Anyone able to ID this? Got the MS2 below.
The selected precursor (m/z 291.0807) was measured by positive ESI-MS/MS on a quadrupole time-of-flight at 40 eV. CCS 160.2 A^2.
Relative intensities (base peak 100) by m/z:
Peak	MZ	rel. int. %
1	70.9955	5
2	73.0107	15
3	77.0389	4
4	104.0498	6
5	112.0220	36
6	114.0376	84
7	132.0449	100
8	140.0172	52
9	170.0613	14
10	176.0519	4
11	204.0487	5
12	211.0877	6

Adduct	[M+H]+
Formula	C14H14N2O3S
Smiles	Cc1nc(C)c(C(=O)Nc2cccc(CC(=O)O)c2)s1
